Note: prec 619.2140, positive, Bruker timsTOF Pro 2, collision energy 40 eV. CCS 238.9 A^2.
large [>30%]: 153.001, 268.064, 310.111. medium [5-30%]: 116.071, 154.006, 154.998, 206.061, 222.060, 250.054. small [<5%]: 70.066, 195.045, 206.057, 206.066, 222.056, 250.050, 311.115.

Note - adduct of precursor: [2M+H]+
Formula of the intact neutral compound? C15H19NO4S
Assign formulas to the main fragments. 310.111 C15H20NO4S+; 268.064 C12H14NO4S+; 250.054 C12H12NO3S+; 153.001 C7H5O2S+; 116.071 C5H10NO2+
Which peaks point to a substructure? 70.066 = pyrrolinium (proline/pyrrolidine immonium)
Tentative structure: CC(C)S(=O)c1ccc(C(=O)N2CCCC2C(=O)O)cc1
